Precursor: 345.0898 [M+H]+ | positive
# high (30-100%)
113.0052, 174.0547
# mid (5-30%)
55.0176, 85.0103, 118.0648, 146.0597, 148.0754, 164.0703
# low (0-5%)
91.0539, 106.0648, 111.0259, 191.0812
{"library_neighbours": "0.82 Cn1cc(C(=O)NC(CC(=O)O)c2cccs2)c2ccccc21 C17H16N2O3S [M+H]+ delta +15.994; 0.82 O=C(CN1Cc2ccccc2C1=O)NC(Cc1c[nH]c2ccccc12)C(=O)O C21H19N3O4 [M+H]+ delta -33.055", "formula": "C17H16N2O4S", "fragments": "174.0547 C10H8NO2+, 148.0754 C9H10NO+, 146.0597 C9H8NO+, 118.0648 C8H8N+, 85.0103 C4H5S+", "diagnostic_ions": "91.0539 = benzyl/tropylium", "smiles": "O=C(O)CC(NC(=O)c1ccc2c(c1)CCC(=O)N2)c1cccs1", "instrument": "Orbitrap ID-X", "collision_energy": "60% (normalized)"}
